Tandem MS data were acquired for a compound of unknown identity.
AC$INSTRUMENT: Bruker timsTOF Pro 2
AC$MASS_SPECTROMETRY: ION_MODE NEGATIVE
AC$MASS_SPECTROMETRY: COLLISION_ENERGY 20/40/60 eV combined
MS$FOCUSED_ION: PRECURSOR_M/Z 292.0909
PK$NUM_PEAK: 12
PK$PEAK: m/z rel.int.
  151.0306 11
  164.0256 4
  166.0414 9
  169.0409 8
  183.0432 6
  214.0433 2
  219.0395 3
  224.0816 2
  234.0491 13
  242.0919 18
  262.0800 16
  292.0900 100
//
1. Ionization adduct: [M-H]-
2. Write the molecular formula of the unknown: C14H13F2N3O2
3. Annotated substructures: alcohol; aniline nitrogen; nitrile; benzene ring; pyridine
4. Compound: 6-(difluoromethoxy)-4-[(1-hydroxypropan-2-yl)amino]quinoline-3-carbonitrile
5. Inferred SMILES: CC(CO)Nc1c(C#N)cnc2ccc(OC(F)F)cc12
